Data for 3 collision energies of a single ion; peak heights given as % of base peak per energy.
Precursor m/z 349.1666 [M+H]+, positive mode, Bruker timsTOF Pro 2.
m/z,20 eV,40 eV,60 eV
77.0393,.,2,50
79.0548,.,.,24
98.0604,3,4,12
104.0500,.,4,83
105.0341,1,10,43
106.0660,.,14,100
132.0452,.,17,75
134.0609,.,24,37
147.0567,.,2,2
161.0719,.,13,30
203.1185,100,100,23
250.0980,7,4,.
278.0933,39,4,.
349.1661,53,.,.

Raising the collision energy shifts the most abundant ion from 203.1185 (C12H15N2O+) to 106.0660 (C7H8N+).
fragments	278.0933 C16H12N3O2+, 203.1185 C12H15N2O+, 161.0719 C9H9N2O+, 134.0609 C8H8NO+, 132.0452 C8H6NO+, 106.0660 C7H8N+, 105.0341 C7H5O+, 104.0500 C7H6N+
formula	C20H20N4O2
smiles	O=C(c1cccc(NCc2noc(-c3ccccc3)n2)c1)N1CCCC1
